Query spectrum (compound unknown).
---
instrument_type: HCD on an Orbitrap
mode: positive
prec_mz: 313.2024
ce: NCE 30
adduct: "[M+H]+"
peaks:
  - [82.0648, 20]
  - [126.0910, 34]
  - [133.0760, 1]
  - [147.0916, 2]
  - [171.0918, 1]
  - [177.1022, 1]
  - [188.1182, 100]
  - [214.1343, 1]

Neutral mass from [M+H]+: 313.2024 - 1.0073 = 312.1951 Da.
Neutral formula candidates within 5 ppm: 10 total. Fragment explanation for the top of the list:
C18H24N4O +0.4 ppm, 100%
C8H22F2N10O +1.6 ppm, 99%
C15H25FN4O2 -3.3 ppm, 36%
C13H24F4N4 +4.5 ppm, 13%
C16H29N2O2P -4.9 ppm, 36%
Parsimony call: C18H24N4O (+0.4 ppm, RDBE 9) beats C8H22F2N10O, which covers the fragments equally but needs more heteroatom kinds.
Proposed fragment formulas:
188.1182 C11H14N3+, loss of C7H11NO
126.0910 C7H12NO+, loss of C11H13N3
82.0648 C5H8N+, loss of C13H17N3O
So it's Cc1cc(C)n(-c2ccccc2NC(=O)CCC2CCNC2)n1, which fits C18H24N4O.
